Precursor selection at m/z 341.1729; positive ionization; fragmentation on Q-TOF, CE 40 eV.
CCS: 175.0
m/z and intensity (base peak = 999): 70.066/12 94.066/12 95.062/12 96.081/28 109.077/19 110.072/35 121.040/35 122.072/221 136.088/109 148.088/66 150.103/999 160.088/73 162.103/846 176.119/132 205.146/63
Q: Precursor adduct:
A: [M+H]+
Q: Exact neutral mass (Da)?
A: 340.1648
Q: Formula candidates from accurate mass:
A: C11H26Cl2N8 (-0.4 ppm), C17H20N6O2 (+2.5 ppm), C19H29ClOS (+8.4 ppm); 49 CHNOPSFCl formulas within 10 ppm
Q: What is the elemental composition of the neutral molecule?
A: C17H20N6O2
Q: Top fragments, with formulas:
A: 205.146 C11H17N4+, 176.119 C10H14N3+, 162.103 C9H12N3+, 160.088 C9H10N3+, 150.103 C8H12N3+, 148.088 C8H10N3+, 136.088 C7H10N3+, 122.072 C6H8N3+
Q: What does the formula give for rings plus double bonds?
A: 11
Q: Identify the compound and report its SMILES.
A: Cc1ccc(N2CCCN(Cc3nc(-c4ccoc4)no3)CC2)nn1
